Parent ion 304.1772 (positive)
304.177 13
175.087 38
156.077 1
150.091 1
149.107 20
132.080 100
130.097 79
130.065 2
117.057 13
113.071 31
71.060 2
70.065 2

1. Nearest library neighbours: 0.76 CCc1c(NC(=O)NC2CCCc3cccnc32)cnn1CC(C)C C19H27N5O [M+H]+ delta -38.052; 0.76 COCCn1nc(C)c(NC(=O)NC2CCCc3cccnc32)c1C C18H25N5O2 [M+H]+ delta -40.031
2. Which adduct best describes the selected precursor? [M+H]+
3. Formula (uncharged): C15H21N5O2
4. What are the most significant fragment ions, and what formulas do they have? 175.087 C10H11N2O+; 149.107 C9H13N2+; 132.080 C9H10N+; 130.097 C5H12N3O+; 113.071 C5H9N2O+
5. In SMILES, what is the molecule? O=C(NCCN1CCNC1=O)NC1CCCc2cccnc21
6. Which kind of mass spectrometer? Orbitrap ID-X
7. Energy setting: NCE 15/20/60 merged
